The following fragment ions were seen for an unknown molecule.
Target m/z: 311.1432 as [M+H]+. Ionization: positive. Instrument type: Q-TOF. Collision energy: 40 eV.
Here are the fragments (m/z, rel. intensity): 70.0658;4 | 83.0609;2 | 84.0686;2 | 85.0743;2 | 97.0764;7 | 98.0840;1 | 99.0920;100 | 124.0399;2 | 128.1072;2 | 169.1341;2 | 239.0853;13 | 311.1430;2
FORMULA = C15H22N2O3S
GROUPS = tertiary amine, sulfonamide, benzene ring, piperazine
SMILES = O=S(=O)(c1ccccc1)N1CCN(CC2CCOC2)CC1
